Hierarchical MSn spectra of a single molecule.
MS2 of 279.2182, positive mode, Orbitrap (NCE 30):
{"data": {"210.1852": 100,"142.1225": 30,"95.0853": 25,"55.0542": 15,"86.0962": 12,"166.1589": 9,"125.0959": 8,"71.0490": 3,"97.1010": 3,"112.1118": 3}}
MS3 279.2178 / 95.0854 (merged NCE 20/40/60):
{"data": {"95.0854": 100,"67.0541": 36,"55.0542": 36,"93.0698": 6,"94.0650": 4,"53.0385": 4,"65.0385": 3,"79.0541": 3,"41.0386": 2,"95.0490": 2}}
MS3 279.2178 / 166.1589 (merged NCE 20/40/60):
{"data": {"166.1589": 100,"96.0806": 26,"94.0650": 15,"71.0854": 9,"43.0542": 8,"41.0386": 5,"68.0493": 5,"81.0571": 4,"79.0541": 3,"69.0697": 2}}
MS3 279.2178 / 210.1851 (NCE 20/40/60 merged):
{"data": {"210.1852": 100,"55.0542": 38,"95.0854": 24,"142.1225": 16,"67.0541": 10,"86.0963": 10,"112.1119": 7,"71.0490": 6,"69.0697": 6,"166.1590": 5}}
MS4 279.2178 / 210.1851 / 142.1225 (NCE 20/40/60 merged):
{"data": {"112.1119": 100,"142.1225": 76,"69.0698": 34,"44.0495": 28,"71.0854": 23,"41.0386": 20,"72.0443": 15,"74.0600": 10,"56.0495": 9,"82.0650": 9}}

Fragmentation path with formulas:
C15H27N4O+, minus C8H16N4O gives C7H11+
C15H27N4O+, minus C4H7N3O gives C11H20N+
C15H27N4O+, minus C2H3N3 gives C13H24NO+, minus C5H8 gives C8H16NO+
adduct: [M+H]+
formula: C15H26N4O
smiles: CC(NC1CCOC2(CCC2)C1)C(C)(C)n1cncn1
